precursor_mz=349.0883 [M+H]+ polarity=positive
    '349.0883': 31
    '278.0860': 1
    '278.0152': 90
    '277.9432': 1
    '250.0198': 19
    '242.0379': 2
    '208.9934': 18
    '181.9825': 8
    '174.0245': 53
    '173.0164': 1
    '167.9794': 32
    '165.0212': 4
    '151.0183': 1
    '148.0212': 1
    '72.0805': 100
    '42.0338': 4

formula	C16H17ClN4OS
precursor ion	C16H18ClN4OS+
smiles	Cc1nc2sc(C(c3ccccc3Cl)N3CCCC3)c(O)n2n1
instrument	Orbitrap ID-X
collision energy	NCE 15/20/60 merged
